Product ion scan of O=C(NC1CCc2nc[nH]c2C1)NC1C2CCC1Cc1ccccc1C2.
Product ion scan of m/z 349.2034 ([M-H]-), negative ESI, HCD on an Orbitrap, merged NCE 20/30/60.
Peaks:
++ (5-30%) | 81.0456 [C4H5N2-], 93.0457 [C5H5N2-], 136.0878 [C7H10N3-], 188.0831 [C10H10N3O-]
+++ (30-100%) | 41.9982 [CNO-], 119.0612 [C7H7N2-], 229.1343 [C14H17N2O-], 349.2033 [C21H25N4O-]
